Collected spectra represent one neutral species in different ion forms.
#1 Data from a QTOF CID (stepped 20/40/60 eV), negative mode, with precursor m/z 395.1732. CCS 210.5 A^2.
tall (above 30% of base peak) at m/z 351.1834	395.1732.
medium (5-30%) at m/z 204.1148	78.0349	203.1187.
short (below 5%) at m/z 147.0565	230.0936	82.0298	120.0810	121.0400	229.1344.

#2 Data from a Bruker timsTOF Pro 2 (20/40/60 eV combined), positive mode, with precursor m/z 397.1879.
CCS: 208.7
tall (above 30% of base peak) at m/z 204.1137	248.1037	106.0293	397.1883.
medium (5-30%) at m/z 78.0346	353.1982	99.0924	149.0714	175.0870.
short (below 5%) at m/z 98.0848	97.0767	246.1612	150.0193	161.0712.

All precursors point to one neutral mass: 396.1805 from 395.1732 as [M-H]-, 396.1806 from 397.1879 as [M+H]+.
Deduce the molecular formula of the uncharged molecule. C21H24N4O4. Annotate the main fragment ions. from the [M+H]+ precursor, 353.1982 C20H25N4O2+; 248.1037 C12H14N3O3+; 204.1137 C11H14N3O+; 106.0293 C6H4NO+; 78.0346 C5H4N+. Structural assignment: CCc1ccccc1NC(=O)CN1CCN(C(=O)c2ccc(C(=O)O)nc2)CC1.
